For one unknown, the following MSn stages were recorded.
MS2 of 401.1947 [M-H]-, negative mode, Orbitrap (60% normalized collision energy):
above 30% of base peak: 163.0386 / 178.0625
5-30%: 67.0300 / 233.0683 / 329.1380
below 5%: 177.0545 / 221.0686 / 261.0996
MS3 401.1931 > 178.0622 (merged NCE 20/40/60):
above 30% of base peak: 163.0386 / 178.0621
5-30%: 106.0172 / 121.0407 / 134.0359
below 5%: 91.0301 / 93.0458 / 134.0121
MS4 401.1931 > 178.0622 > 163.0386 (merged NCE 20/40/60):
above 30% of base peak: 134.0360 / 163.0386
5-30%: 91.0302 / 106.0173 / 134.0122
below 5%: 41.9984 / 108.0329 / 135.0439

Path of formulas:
C19H25N6O4- -(C11H17N3O2)-> C8H8N3O2- -(CH3)-> C7H5N3O2-
1. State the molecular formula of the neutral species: C19H26N6O4
2. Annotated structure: COCCCn1c(C(=O)NCCCn2ccnc2)cc2c(=O)n(C)c(=O)n(C)c21
